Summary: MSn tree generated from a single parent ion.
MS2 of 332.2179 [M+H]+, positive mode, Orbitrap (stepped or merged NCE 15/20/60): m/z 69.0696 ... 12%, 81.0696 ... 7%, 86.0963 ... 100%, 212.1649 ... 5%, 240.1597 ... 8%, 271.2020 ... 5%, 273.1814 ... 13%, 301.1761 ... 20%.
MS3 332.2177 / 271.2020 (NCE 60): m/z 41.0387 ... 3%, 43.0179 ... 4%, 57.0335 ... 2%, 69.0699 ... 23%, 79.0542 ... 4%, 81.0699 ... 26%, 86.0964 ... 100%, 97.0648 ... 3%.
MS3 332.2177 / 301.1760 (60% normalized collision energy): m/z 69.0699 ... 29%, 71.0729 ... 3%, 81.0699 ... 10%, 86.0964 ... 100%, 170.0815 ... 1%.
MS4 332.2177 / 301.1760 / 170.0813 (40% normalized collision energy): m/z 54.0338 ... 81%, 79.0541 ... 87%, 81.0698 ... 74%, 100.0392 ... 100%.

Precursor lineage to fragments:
C15H30N3O5+, minus CH3NO2 gives C14H27N2O3+
C15H30N3O5+, minus CH5N gives C14H25N2O5+, minus C6H13NO2 gives C8H12NO3+
1. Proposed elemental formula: C15H29N3O5
2. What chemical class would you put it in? Organic oxygen compounds > Organooxygen compounds > Alcohols and polyols
3. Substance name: Marimastat
4. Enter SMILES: CNC(=O)C(NC(=O)C(CC(C)C)C(O)C(=O)NO)C(C)(C)C
